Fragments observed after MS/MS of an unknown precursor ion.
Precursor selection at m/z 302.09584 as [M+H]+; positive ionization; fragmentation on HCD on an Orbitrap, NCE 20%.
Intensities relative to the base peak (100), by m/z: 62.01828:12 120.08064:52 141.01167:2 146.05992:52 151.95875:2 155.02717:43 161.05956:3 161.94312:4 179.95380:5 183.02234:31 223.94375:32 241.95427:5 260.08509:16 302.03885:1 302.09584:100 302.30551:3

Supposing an [M+H]+ ion, M works out to 302.09584 - 1.0073 = 301.0886 Da.
Entry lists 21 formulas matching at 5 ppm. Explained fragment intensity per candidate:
C15H15N3O2S +0.2 ppm, 82%
C14H17ClFNO3 +1.5 ppm, 64%
C12H16FN3O3S -3.6 ppm, 75%
We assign C15H15N3O2S, which fits the MS/MS peaks best (+0.2 ppm; RDBE = 10).
Subformula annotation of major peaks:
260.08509 C13H14N3OS+, loss of ketene (C2H2O)
183.02234 C7H7N2O2S+, loss of C8H9N
155.02717 C6H7N2OS+, loss of C9H9NO
146.05992 C9H8NO+, loss of C6H8N2OS
120.08064 C8H10N+, loss of C7H6N2O2S
Proposed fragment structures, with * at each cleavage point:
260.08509 *Nc1nc(CC(=O)N2CCc3ccccc32)cs1
183.02234 *C(=O)Cc1csc(NC(C)=O)n1
155.02717 *Cc1csc(NC(C)=O)n1
146.05992 *C(=O)N1CCc2ccccc21
Conclusion: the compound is CC(=O)Nc1nc(CC(=O)N2CCc3ccccc32)cs1, formula C15H15N3O2S.
